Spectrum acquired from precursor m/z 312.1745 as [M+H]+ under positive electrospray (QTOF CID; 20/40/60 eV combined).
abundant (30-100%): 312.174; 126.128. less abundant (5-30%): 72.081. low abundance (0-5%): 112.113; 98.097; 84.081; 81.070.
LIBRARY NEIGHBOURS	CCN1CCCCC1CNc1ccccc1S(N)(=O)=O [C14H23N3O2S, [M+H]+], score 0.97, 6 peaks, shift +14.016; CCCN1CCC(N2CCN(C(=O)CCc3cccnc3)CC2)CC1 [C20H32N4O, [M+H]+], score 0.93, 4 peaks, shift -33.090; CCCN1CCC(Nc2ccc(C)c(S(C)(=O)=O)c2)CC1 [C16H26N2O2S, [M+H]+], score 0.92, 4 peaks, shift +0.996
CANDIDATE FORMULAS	C15H22F5N (-0.1 ppm), C15H25N3O2S (+1.5 ppm), C10H20F3N7O (-3.0 ppm), C12H27Cl2N5 (+9.2 ppm), C12H29N3O2S2 (-9.3 ppm); 24 CHNOPSFCl formulas within 10 ppm
FORMULA	C15H25N3O2S
PRECURSOR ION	C15H26N3O2S+
FRAGMENTS	126.128 C8H16N+, 112.113 C7H14N+, 98.097 C6H12N+, 84.081 C5H10N+, 72.081 C4H10N+
DIAGNOSTIC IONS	84.081 = tetrahydropyridinium (piperidine type)
RDBE	5
SMILES	CCN1CCCCC1CNc1ccccc1S(=O)(=O)NC
